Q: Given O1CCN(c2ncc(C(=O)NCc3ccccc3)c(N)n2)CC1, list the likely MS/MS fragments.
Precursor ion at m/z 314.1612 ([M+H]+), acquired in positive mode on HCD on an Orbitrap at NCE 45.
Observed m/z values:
MAJOR [> 30 %]: 207.0876. MODERATE [5–30 %]: 91.0540; 163.0613; 314.1610. MINOR [≤ 5 %]: 95.0239.
